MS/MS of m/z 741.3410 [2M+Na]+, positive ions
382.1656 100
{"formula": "C18H22FN5O2", "instrument": "Bruker timsTOF Pro 2", "collision_energy": "20 eV", "ccs": "254.2"}
